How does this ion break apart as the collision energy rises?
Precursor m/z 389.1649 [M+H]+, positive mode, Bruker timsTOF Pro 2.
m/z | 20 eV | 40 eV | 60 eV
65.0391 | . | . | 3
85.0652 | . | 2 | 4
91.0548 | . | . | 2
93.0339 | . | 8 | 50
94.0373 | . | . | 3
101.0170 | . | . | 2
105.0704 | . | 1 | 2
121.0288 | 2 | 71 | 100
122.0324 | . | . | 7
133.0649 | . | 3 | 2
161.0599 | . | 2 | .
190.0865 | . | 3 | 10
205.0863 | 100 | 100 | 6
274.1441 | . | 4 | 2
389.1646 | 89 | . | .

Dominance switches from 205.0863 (C12H13O3+) to 121.0288 (C7H5O2+) across the collision energy range.
Question: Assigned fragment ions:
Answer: 205.0863 C12H13O3+; 121.0288 C7H5O2+; 93.0339 C6H5O+
Question: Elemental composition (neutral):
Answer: C19H24N4O3S
Question: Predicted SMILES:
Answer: C1CN(c2nc(C)ns2)CCN1C(=O)c1cccc(OCC2CCCO2)c1
Question: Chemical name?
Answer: 1-(3-methyl-1,2,4-thiadiazol-5-yl)-4-{3-[(oxolan-2-yl)methoxy]benzoyl}piperazine
